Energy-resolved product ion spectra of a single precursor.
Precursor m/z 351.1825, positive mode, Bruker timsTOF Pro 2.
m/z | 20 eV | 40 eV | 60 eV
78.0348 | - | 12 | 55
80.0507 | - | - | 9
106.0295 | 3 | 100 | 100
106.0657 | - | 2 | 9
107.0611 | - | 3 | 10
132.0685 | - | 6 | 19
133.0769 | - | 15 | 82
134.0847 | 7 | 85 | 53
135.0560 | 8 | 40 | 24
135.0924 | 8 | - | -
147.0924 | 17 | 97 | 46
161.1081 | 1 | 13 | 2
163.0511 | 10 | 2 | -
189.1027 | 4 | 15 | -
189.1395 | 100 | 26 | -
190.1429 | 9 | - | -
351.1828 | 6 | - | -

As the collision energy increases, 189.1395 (C12H17N2+) gives way to 106.0295 (C6H4NO+) as the dominant ion.
Anyone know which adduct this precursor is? [M+H]+. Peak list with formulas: 189.1395 C12H17N2+, 189.1027 C11H13N2O+, 161.1081 C10H13N2+, 147.0924 C9H11N2+, 135.0560 C7H7N2O+, 134.0847 C8H10N2+, 133.0769 C8H9N2+, 132.0685 C8H8N2+. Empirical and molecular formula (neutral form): C20H22N4O2. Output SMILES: C1CN(CC2CC2)c2ccccc2N1C(=O)CNC(=O)c1cccnc1.
